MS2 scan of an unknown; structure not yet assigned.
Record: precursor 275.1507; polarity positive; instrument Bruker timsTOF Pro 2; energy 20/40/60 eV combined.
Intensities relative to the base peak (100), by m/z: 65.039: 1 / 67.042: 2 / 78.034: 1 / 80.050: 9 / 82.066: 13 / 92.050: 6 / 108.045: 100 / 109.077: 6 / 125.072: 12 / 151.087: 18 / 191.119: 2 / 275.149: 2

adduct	[M+H]+
formula	C14H18N4O2
smiles	Cc1nc(C(C)(NC(=O)c2c[nH]cc2C)C2CC2)no1
